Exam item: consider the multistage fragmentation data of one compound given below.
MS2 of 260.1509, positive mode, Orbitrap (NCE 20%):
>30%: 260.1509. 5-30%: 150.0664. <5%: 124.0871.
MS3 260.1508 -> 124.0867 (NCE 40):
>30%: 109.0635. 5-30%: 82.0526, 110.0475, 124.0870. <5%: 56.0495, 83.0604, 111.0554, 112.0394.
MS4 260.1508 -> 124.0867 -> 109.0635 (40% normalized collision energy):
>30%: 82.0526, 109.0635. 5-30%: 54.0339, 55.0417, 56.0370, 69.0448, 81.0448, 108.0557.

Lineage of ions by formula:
C13H18N5O+ -(C7H8N2O)-> C6H10N3+ -(CH3)-> C5H7N3+
- What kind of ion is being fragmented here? [M+H]+
- Assigned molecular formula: C13H17N5O
- Structure, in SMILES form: CNc1ccc(NC(=O)c2c(C)nn(C)c2C)cn1
